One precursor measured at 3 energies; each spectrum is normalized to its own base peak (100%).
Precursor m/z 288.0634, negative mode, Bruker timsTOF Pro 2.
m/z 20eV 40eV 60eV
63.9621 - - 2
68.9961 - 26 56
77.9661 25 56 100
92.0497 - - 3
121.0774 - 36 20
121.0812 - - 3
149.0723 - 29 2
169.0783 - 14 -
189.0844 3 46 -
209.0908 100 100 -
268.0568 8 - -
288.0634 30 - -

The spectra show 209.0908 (C8H12F3N2O-) as the strongest signal at low energy, with 77.9661 (NO2S-) taking its place at high energy.
{"adduct": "[M-H]-", "fragments": "209.0908 C8H12F3N2O-; 189.0844 C8H11F2N2O-; 169.0783 C8H10FN2O-; 121.0774 C7H9N2-; 77.9661 NO2S-; 68.9961 CF3-", "formula": "C8H14F3N3O3S", "smiles": "NS(=O)(=O)N1CCC(C(=O)NCC(F)(F)F)CC1"}
